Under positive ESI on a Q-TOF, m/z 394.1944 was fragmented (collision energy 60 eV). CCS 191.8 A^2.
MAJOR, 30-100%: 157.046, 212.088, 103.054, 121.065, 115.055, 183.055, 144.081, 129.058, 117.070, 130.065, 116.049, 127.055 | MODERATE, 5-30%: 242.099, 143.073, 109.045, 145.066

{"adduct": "[M+H]+", "formula": "C20H25F2N3O3", "smiles": "C1CCCCC1c1nc(CN2CCOC(c3cccc(OC(F)F)c3)C2)no1"}
